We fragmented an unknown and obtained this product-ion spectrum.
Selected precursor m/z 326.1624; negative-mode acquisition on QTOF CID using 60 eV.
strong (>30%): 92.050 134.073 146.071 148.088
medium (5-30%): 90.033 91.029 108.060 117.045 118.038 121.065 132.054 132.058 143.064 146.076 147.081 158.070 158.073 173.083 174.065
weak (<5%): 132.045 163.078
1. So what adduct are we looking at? [M-H]-
2. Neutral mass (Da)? 327.1695
3. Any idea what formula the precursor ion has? C17H20N5O2-
4. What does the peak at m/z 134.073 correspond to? C7H8N3-
5. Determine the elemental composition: C17H21N5O2
6. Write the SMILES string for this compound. COC1CC(c2nc(C3CC3)n[nH]2)N(C(=O)c2ccc(C)nc2)C1
7. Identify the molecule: 5-[(2S,4R)-2-(3-cyclopropyl-1H-1,2,4-triazol-5-yl)-4-methoxypyrrolidine-1-carbonyl]-2-methylpyridine
